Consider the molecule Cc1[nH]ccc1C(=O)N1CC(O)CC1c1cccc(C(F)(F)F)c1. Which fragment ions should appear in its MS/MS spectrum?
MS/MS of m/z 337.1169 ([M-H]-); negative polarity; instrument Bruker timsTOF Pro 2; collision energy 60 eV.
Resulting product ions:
78.0341[5] 80.0505[82] 87.0560[4] 108.0461[12] 108.0528[4]
115.0558[7] 126.0347[29] 145.0239[15] 145.0267[35] 146.0372[7]
146.0407[11] 149.0409[7] 152.0502[100] 172.0569[37] 172.0617[6]
192.0646[11]
Collision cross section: 180.0
